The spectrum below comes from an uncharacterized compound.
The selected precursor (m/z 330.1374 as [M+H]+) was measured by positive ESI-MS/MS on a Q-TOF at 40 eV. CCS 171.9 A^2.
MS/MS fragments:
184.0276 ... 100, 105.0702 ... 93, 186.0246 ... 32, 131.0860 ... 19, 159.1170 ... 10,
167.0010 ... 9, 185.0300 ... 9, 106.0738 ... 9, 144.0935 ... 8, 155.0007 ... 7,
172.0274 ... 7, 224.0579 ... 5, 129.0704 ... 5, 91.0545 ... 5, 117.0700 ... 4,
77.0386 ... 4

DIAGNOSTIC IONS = 91.0545 = benzyl/tropylium
FORMULA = C18H20ClN3O
RDBE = 10
GROUPS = amide, aniline nitrogen, benzene ring, pyridine, pyrrolidine, aryl chloride
SMILES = Cc1ccc(CC2CCCN2c2ncc(C(N)=O)cc2Cl)cc1
